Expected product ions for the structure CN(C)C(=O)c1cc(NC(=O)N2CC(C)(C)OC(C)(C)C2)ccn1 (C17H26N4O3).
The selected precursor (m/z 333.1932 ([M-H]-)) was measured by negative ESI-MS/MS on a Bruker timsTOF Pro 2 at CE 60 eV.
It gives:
No.	mass	rel. int.	Annotation
1	204.0769	4	C10H10N3O2-
2	164.0827	100	C8H10N3O-
3	162.0663	4	C8H8N3O-
4	149.0592	58
5	148.0520	5	C7H6N3O-
6	146.0728	2	C8H8N3-
7	146.0338	2	C7H4N3O-
8	136.0872	4	C7H10N3-
9	134.0720	4	C7H8N3-
10	121.0394	7	C6H5N2O-
11	120.0315	6	C6H4N2O-
12	118.0165	10	C6H2N2O-
13	106.0541	3	C6H6N2-
14	93.0462	39	C5H5N2-
15	92.0383	36	C5H4N2-
16	91.0302	6	C5H3N2-
Ion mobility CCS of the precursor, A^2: 191.8
